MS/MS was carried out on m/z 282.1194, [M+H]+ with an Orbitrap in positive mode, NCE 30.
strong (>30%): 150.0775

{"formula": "C11H15N5O4", "class": "Nucleosides, nucleotides, and analogues / Purine nucleosides", "groups": "alcohol; imidazole; pyrimidine", "smiles": "OC1C(O)C(CO)OC1n1cnc2c(NC)ncnc21", "name": "N6-Methyladenosine"}
